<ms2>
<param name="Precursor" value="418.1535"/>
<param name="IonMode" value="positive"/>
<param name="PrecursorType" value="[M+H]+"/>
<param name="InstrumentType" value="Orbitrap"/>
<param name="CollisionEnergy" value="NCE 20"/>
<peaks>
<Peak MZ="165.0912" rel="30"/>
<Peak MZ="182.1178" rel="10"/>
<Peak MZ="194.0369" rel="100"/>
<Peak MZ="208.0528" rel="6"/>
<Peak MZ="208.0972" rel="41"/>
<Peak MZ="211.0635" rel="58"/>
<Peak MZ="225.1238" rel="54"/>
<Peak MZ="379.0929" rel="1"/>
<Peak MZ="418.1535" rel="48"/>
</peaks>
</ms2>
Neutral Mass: 417.1455
Formula: C21H24ClN3O4
Smiles: COc1ccc(CCNC(=O)NC2CC(=O)N(c3ccc(Cl)cc3)C2)cc1OC
